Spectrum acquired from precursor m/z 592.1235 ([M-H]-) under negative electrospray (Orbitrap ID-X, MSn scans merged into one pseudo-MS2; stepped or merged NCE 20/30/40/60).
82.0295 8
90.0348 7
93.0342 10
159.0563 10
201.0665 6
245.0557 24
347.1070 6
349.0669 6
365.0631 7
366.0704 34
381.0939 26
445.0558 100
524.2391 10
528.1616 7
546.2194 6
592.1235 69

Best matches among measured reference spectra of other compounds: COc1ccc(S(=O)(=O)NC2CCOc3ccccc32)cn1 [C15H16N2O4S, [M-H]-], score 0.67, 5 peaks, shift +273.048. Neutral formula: C34H27NO5S2. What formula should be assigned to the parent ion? C34H26NO5S2-. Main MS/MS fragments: 528.1616 C34H26NO3S-, 445.0558 C25H17O4S2-, 381.0939 C25H17O2S-, 366.0704 C24H14O2S-, 365.0631 C24H13O2S-, 93.0342 C6H5O-. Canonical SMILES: COc1ccc(C(=O)c2ccccc2-c2ccc3c(c2)S(=O)(=O)Cc2cc(C(=O)NCc4ccc(C)cc4)sc2-3)cc1.
